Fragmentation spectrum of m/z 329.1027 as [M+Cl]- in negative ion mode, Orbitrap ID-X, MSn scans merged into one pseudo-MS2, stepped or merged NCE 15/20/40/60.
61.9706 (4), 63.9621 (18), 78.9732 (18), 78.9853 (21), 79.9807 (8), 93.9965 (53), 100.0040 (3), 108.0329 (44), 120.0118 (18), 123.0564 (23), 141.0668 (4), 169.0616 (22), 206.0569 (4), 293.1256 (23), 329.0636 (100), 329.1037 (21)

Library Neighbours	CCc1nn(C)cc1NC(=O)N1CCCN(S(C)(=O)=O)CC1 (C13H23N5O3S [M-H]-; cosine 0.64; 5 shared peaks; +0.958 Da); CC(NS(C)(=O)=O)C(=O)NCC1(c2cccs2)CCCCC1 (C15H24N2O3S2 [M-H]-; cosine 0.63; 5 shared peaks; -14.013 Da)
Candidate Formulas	C13H18N4O4 (+1.7 ppm), C13H26O3S2 (+3.3 ppm), C16H17F3N2 (-3.7 ppm); 10 CHNOPSFCl formulas within 5 ppm
Formula	C13H18N4O4
Fragments	293.1256 C13H17N4O4-; 206.0569 C9H8N3O3-; 169.0616 C7H9N2O3-; 141.0668 C6H9N2O2-; 123.0564 C6H7N2O-
Smiles	COc1ccc(NC(=O)NCC(=O)N2CCOCC2)cn1
